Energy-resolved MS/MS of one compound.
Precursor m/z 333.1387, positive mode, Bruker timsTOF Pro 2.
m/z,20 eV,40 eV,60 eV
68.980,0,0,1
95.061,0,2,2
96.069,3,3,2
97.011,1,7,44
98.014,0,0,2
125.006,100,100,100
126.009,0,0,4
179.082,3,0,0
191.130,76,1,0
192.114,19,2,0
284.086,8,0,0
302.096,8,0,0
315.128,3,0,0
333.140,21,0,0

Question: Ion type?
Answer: [M+H]+
Question: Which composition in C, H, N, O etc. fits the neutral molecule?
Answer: C16H20N4O2S
Question: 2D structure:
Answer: Cc1sccc1C(=O)NC1CCC(=O)N(C)C1c1ccnn1C
